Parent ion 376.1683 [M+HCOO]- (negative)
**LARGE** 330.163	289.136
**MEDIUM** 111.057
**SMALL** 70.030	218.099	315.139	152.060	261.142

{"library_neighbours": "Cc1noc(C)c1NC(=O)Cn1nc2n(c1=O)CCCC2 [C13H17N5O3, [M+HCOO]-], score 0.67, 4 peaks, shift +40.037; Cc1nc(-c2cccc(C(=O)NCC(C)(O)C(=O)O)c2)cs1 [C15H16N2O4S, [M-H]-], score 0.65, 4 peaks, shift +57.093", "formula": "C18H22FN3O2", "fragments": "330.163 C18H21FN3O2-; 289.136 C16H18FN2O2-; 218.099 C13H13FNO-; 111.057 C5H7N2O-", "rdbe": "9", "smiles": "Cc1noc(C)c1NC(=O)NC1(C(C)(C)c2ccc(F)cc2)CC1", "instrument": "Bruker timsTOF Pro 2", "collision_energy": "20/40/60 eV combined", "ccs": "188.8"}
